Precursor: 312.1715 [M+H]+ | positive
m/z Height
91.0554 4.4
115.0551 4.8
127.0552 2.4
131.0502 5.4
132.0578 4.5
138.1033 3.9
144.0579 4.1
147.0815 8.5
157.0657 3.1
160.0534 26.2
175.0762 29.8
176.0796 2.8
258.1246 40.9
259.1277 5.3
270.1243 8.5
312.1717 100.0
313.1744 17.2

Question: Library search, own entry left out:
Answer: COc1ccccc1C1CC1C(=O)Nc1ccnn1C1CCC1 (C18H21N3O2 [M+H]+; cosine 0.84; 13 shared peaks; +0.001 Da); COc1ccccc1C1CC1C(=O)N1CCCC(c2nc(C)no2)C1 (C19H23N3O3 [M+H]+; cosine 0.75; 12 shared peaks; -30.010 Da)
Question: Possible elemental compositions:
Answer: C12H27Cl2N5 (-0.4 ppm), C18H21N3O2 (+2.7 ppm), C13H27FNO4P (-6.3 ppm), C13H21F4N3O (+6.9 ppm); 25 CHNOPSFCl formulas within 10 ppm
Question: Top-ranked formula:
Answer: C18H21N3O2
Question: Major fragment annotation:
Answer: 270.1243 C15H16N3O2+; 258.1246 C14H16N3O2+; 175.0762 C11H11O2+
Question: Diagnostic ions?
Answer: 91.0554 = benzyl/tropylium
Question: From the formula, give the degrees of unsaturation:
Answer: 10
Question: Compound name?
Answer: rac-(1R,2R)-N-(1-cyclobutyl-1H-pyrazol-4-yl)-2-(3-methoxyphenyl)cyclopropane-1-carboxamide
Question: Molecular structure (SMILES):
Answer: c1(OC)cccc(C2CC2C(=O)Nc2cnn(C3CCC3)c2)c1
Question: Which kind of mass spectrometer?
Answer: Bruker timsTOF Pro 2
Question: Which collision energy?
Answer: stepped 20/40/60 eV
Question: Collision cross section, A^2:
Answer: 190.4
